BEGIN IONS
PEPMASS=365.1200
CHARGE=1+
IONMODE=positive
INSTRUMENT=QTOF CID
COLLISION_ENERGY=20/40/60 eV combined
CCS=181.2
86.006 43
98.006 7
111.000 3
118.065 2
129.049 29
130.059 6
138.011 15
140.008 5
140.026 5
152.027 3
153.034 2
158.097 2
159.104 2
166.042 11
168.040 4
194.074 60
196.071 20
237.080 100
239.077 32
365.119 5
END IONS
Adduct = [M+H]+
Neutral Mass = 364.1125
Candidate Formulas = C17H21ClN4OS (+0.7 ppm), C9H16F4N6O5 (+2.5 ppm), C16H18FN4O3P (+7.3 ppm), C12H13FN10O3 (-7.9 ppm); 121 CHNOPSFCl formulas within 10 ppm
Formula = C17H21ClN4OS
Smiles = N(C(=O)N(C)Cc1nccs1)C1CCCN(c2ccccc2Cl)C1
